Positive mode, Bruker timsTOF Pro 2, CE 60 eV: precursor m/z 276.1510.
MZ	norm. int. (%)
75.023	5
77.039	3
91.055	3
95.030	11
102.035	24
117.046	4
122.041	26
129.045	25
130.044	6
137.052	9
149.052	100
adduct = [M+H]+
formula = C15H18FN3O
groups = amide, benzene ring, imidazole, aryl fluoride
name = 4-cyclopropyl-N-[(4-fluoro-1H-1,3-benzodiazol-2-yl)methyl]butanamide
smiles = C(CCC(=O)NCc1nc2c(F)cccc2[nH]1)C1CC1
